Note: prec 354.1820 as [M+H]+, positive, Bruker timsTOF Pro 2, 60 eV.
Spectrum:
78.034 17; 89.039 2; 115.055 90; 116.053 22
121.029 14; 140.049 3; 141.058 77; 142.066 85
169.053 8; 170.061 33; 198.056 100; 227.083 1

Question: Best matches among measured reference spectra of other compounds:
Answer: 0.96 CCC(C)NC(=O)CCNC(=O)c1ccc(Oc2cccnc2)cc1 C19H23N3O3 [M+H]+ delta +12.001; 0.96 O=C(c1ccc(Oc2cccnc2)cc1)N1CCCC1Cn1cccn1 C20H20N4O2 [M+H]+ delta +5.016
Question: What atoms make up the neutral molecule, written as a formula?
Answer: C20H23N3O3
Question: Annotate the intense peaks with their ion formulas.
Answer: 198.056 C12H8NO2+; 170.061 C11H8NO+; 142.066 C10H8N+; 141.058 C10H7N+; 78.034 C5H4N+
Question: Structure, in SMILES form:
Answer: c1cc(Oc2cccnc2)ccc1C(=O)N1CCC(N2CCOCC2)C1
Question: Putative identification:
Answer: 4-{1-[4-(pyridin-3-yloxy)benzoyl]pyrrolidin-3-yl}morpholine
